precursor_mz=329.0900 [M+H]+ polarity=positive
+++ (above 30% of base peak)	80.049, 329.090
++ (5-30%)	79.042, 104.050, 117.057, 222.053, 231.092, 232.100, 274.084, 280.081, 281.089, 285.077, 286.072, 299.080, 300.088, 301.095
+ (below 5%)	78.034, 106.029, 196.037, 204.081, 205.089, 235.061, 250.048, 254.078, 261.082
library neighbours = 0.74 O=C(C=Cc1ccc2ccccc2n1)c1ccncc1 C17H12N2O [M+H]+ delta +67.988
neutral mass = 328.0823
formula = C18H11F3N2O
fragments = 301.095 C17H12F3N2+, 300.088 C17H11F3N2+, 232.100 C16H12N2+, 104.050 C7H6N+, 80.049 C5H6N+
rdbe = 13
smiles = O=C(C=Cc1ccc2ccc(C(F)(F)F)cc2n1)c1ccncc1
instrument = Orbitrap ID-X
collision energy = NCE 20/45/60 merged
